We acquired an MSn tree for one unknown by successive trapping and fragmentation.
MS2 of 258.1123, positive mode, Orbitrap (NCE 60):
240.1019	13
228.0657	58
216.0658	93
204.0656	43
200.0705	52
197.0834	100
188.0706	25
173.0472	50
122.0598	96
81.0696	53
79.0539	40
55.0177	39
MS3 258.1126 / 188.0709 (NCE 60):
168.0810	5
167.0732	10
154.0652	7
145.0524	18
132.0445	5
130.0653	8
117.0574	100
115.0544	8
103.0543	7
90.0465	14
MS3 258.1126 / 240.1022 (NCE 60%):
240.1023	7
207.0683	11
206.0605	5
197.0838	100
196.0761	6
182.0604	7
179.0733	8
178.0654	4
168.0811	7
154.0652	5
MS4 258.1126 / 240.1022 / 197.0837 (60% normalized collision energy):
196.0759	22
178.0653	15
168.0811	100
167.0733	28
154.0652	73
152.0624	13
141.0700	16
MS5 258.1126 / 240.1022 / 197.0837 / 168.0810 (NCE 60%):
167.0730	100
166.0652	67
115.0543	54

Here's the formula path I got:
C15H16NO3+, minus C4H6O gives C11H10NO2+
C15H16NO3+, minus H2O gives C15H14NO2+, minus C2H3O gives C13H11NO+, minus CHO gives C12H10N+
adduct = [M+H]+
formula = C15H15NO3
class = Quinolines and derivatives / Quinolones and derivatives
smiles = C1(C)(C)C=Cc2c(c3cc(OC)ccc3[nH]c2=O)O1
name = Haplamine
reported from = Haplophyllum acutifolium, Haplophyllum villosum, Haplophyllum bucharicum
